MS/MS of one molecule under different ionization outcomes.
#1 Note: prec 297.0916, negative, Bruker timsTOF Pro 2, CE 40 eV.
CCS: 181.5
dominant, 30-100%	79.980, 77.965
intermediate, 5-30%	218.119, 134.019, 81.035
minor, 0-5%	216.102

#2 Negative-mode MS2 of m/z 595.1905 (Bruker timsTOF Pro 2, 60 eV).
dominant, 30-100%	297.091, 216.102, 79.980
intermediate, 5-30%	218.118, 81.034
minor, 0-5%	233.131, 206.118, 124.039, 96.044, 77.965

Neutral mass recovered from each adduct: 298.0989 from 297.0916 as [M-H]-, 298.0989 from 595.1905 as [2M-H]-.
formula	C13H18N2O4S
fragments	from the [M-H]- precursor, 218.119 C13H16NO2-, 216.102 C13H14NO2-, 81.035 C5H5O-, 79.980 H2NO2S-, 77.965 NO2S-
smiles	C1CC=CCC1CNC(=O)c1cc(S(N)(=O)=O)oc1C
